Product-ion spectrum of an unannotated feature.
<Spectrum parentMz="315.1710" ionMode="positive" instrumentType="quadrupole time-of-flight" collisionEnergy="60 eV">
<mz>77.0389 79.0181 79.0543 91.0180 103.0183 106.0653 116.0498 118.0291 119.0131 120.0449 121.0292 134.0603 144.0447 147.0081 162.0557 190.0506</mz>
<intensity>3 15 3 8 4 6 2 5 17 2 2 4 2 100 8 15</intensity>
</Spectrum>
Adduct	[M+H]+
Formula	C18H22N2O3
Smiles	O=C(c1ccc2c(c1)C(=O)NCCO2)N1CCC1C1CCCC1
